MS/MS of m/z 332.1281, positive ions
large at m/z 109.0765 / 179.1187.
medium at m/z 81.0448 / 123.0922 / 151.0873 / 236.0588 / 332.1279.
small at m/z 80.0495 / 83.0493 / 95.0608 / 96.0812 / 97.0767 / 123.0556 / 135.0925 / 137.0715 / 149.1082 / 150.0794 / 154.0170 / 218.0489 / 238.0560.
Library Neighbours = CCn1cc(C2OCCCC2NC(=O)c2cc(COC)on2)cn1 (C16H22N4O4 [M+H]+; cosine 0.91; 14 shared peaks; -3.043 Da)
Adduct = [M+H]+
Formula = C16H18ClN5O
Smiles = CCn1cc(C2OCCCC2Nc2ncc(C#N)cc2Cl)cn1
Instrument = Bruker timsTOF Pro 2
Collision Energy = 20/40/60 eV combined
Ccs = 180.5
